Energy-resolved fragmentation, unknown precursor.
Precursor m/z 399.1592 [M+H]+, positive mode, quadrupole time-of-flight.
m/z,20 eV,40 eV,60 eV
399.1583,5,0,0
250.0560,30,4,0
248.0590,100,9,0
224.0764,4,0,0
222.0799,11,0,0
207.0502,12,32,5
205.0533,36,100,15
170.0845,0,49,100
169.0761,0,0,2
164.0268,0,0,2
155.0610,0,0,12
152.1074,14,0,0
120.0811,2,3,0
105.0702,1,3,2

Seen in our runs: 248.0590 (C12H11ClN3O+) tops the low-energy scan, 170.0845 (C11H10N2+) tops the high-energy scan.
Predicted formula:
C21H23ClN4O2
Output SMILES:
C(OC)c1ccccc1CNC(=O)NC(c1ccc(Cl)cc1)c1nccn1C
